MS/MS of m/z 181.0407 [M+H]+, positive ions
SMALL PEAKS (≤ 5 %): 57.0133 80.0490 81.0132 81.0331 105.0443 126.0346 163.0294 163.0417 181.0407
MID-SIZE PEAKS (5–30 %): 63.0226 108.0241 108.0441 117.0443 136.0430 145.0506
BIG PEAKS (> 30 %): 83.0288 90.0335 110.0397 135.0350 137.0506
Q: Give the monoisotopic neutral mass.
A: 180.0335
Q: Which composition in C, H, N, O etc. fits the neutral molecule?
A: C8H5FN2O2
Q: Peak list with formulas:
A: 137.0506 C7H6FN2+; 136.0430 C7H5FN2+; 135.0350 C7H4FN2+; 117.0443 C7H5N2+
Q: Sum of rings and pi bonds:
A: 7
Q: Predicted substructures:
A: carboxylic acid; benzene ring; imidazole; aryl fluoride
Q: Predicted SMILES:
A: O=C(O)c1cc2nc[nH]c2cc1F
Q: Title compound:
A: 5-fluoro-1H-1,3-benzodiazole-6-carboxylic acid
Q: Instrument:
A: Orbitrap ID-X
Q: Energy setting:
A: NCE 60%
